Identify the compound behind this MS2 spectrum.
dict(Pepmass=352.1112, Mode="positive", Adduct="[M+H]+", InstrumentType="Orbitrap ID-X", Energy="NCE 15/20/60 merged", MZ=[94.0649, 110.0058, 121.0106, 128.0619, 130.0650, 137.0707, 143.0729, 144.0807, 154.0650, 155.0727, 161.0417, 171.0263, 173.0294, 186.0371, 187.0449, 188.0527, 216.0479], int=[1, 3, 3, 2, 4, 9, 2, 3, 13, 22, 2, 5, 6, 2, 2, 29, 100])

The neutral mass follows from [M+H]+ as 352.1112 - 1.0073 = 351.1039 Da.
Of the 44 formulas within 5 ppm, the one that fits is C19H17N3O2S (-0.6 ppm, RDBE 13).
Observed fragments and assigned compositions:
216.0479 C12H10NOS+, loss of C7H8N2O
188.0527 C11H10NS+, loss of C8H8N2O2
173.0294 C10H7NS+, loss of C9H11N2O2
171.0263 C11H7S+, loss of C8H11N3O2
137.0707 C7H9N2O+, loss of C12H9NOS
Observed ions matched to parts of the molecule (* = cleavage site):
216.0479 *C(=O)c1c(-n2cccc2)sc2c1CCC2
188.0527 *c1c(-n2cccc2)sc2c1CCC2
137.0707 *Nc1cccc(C(N)=O)c1
The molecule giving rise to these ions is NC(=O)c1cccc(NC(=O)c2c(-n3cccc3)sc3c2CCC3)c1 (C19H17N3O2S).
